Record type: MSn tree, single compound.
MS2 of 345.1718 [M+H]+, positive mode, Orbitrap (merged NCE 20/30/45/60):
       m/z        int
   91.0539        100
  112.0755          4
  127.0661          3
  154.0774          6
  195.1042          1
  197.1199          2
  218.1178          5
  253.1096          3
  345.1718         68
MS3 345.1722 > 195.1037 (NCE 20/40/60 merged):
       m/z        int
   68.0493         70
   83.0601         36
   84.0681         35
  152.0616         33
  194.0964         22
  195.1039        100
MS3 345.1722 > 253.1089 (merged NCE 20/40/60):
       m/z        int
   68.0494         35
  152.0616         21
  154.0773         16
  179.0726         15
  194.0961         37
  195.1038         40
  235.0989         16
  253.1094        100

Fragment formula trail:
C18H22FN4O2+ -(C9H10O2)-> C9H12FN4+
Question: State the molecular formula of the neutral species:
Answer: C18H21FN4O2
Question: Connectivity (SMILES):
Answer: Cc1ncnc(N2CCN(C(=O)COCc3ccccc3)CC2)c1F
Question: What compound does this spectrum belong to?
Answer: 2-(benzyloxy)-1-[4-(5-fluoro-6-methylpyrimidin-4-yl)piperazin-1-yl]ethan-1-one
